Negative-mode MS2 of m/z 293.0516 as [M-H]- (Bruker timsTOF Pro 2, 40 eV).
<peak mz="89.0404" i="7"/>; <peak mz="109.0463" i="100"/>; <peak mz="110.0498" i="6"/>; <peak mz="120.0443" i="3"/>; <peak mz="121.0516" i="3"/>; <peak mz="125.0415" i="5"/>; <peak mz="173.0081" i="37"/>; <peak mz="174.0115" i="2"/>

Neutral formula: C12H11FN4O2S. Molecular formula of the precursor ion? C12H10FN4O2S-. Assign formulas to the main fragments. 173.0081 C7H6FO2S-, 109.0463 C7H6F-. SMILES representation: c1(NS(=O)(=O)c2ccc(C)c(F)c2)[nH]nc(C)c1C#N.
